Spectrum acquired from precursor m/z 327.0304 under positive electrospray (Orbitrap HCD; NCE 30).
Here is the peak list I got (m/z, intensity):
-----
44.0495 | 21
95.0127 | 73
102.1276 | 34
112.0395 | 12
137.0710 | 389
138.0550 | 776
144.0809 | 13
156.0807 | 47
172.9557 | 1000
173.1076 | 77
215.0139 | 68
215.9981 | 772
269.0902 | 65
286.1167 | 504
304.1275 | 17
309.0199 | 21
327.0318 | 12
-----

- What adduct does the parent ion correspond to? [M+H]+
- Which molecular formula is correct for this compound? C14H12Cl2N2O3
- In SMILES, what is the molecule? O=C(NCCNC(=O)c1ccc(Cl)cc1Cl)c1ccco1
